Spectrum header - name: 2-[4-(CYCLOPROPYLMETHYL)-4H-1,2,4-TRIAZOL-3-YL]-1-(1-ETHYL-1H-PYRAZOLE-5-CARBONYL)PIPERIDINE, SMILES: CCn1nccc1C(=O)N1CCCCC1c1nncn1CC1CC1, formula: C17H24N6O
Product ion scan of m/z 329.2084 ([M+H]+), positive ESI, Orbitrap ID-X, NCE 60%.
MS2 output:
[55.054, 21]|[95.024, 39]|[123.055, 100]|[136.086, 7]
